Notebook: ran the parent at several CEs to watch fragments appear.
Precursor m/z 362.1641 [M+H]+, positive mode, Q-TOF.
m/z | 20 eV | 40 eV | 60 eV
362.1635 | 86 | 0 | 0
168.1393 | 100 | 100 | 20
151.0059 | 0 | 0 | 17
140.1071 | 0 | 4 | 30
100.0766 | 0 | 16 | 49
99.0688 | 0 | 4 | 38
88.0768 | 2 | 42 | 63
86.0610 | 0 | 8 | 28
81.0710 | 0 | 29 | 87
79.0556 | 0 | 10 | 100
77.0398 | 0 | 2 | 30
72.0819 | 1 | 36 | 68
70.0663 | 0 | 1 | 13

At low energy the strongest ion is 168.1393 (C10H18NO+), but at high energy 79.0556 (C6H7+) outgrows it.
Q: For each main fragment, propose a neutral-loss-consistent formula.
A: 168.1393 C10H18NO+, 151.0059 C7H4ClN2+, 140.1071 C8H14NO+, 100.0766 C5H10NO+, 99.0688 C5H9NO+, 88.0768 C4H10NO+, 86.0610 C4H8NO+, 81.0710 C6H9+
Q: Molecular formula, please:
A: C19H24ClN3O2
Q: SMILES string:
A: N#Cc1ccc(NC(=O)CCN2CCOCC(C3CCC3)C2)cc1Cl
